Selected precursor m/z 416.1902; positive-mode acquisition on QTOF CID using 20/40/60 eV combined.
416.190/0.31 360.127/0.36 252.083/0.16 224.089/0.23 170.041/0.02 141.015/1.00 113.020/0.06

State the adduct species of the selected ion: [M+H]+. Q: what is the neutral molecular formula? C21H23F2N5O2. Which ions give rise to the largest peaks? 360.127 C17H16F2N5O2+, 252.083 C13H12F2NO2+, 224.089 C12H12F2NO+, 141.015 C7H3F2O+, 113.020 C6H3F2+. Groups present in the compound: amide; nitrile; benzene ring; piperidine; pyrazole; aryl fluoride. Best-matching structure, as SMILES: CC(C)(C)n1cc(C#N)c(NC(=O)C2CCN(C(=O)c3ccc(F)cc3F)CC2)n1.
